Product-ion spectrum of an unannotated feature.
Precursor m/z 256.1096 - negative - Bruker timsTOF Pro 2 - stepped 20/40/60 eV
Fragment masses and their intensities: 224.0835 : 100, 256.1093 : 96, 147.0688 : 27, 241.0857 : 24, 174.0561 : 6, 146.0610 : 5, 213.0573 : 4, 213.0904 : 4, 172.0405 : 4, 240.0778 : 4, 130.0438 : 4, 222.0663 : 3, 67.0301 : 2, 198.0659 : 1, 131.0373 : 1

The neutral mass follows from [M-H]- as 256.1096 + 1.0073 = 257.1169 Da.
Q: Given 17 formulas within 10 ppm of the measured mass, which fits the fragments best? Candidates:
C6H17ClFN7O +0.6 ppm, 92%
C14H15N3O2 +1.7 ppm, 94%
C11H16FN3O3 -2.7 ppm, 88%
C12H20NO3P -4.7 ppm, 70%
Most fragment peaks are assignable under C14H15N3O2, so it is kept (+1.7 ppm, RDBE 9).
Peak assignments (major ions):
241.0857 C13H11N3O2-, loss of a methyl radical (CH3)
240.0778 C13H10N3O2-, loss of CH4
224.0835 C13H10N3O-, loss of methanol (CH4O)
174.0561 C10H8NO2-, loss of C4H6N2
172.0405 C10H6NO2-, loss of C4H8N2
147.0688 C9H9NO-, loss of C5H5N2O
146.0610 C9H8NO-, loss of C5H6N2O
For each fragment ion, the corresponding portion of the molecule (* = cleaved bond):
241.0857 *Oc1ccc2c(c1NC(=O)c1cc[nH]n1)CCC2
240.0778 *Oc1ccc2c(c1NC(=O)c1cc[nH]n1)CCC2
224.0835 *c1ccc2c(c1NC(=O)c1cc[nH]n1)CCC2
174.0561 *Oc1ccc2c(c1NC(*)=O)CCC2
Record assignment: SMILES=COc1ccc2c(c1NC(=O)c1cc[nH]n1)CCC2; formula=C14H15N3O2
